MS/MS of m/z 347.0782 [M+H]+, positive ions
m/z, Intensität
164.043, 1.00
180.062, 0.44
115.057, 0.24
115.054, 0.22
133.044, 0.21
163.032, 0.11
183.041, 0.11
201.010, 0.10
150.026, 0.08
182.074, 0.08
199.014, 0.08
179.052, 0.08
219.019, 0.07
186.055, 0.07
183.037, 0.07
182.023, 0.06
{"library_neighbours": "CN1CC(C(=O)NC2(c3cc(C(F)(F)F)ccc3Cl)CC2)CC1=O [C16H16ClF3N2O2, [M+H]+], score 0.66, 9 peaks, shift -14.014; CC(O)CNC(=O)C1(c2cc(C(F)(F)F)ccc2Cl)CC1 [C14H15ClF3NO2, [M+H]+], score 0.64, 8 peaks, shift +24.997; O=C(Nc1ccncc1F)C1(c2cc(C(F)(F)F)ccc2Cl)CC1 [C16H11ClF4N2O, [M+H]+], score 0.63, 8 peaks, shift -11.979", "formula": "C15H14ClF3N2O2", "fragments": "201.010 C12H6ClO+, 183.041 C10H6F3+, 180.062 C10H8F2N+, 164.043 C10H6F2+, 115.054 C9H7+", "rdbe": "8", "smiles": "O=C1CC(C(=O)NC2(c3cc(C(F)(F)F)ccc3Cl)CC2)CN1", "instrument": "Bruker timsTOF Pro 2", "collision_energy": "60 eV", "ccs": "179.0"}
